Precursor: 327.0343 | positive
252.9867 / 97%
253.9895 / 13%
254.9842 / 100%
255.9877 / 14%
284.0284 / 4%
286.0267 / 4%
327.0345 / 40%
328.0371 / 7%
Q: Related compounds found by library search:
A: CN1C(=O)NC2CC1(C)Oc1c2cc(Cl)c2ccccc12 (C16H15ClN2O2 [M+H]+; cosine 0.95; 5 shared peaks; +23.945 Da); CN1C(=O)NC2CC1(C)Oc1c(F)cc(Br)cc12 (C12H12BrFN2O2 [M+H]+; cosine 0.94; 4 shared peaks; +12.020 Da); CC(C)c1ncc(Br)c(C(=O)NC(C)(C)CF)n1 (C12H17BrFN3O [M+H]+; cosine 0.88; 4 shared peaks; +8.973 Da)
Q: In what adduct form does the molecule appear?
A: [M+H]+
Q: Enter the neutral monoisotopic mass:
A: 326.0266
Q: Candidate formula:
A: C13H15BrN2O3
Q: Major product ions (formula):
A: 284.0284 C12H15BrNO2+; 252.9867 C11H10BrO2+
Q: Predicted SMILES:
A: COc1cc(Br)cc2c1OC1(C)CC2NC(=O)N1C
Q: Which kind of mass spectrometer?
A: Bruker timsTOF Pro 2
Q: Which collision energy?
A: 20 eV
Q: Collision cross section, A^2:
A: 166.2
